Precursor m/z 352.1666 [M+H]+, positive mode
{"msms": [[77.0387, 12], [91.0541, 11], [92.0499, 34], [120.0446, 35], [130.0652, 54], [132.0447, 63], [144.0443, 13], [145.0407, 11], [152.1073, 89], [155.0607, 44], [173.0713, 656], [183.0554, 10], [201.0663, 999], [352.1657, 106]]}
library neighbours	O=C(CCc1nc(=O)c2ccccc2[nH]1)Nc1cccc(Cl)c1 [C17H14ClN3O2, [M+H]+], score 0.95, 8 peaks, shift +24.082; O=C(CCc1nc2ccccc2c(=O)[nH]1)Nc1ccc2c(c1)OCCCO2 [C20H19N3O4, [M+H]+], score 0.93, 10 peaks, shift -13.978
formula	C20H21N3O3
fragments	201.0663 C11H9N2O2+; 173.0713 C10H9N2O+; 152.1073 C9H14NO+; 132.0447 C8H6NO+; 130.0652 C9H8N+
rdbe	12
groups	amide; benzene ring; pyrimidine
smiles	Cc1ccc(OCCNC(=O)CCc2nc3ccccc3c(=O)[nH]2)cc1
name	N-[2-(4-methylphenoxy)ethyl]-3-(4-oxo-3,4-dihydroquinazolin-2-yl)propanamide
instrument	Bruker timsTOF Pro 2
collision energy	20/40/60 eV combined
ccs	185.8
